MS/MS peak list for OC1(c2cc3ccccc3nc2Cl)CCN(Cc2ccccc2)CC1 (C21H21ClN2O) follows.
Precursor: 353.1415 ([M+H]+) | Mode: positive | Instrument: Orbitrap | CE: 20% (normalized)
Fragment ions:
353.1410 100
335.1305 11
91.0537 6
317.1648 2
